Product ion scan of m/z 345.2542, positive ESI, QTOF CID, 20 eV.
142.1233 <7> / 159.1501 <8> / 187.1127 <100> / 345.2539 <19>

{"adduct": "[M+H]+", "formula": "C21H32N2O2", "precursor_ion": "C21H33N2O2+", "rdbe": "7", "smiles": "CN(C)C1(CNC2CCCOc3cc4c(cc32)CCC4)CCOCC1", "name": "4-[({2H,3H,4H,5H,7H,8H,9H-indeno[5,6-b]oxepin-5-yl}amino)methyl]-N,N-dimethyloxan-4-amine"}
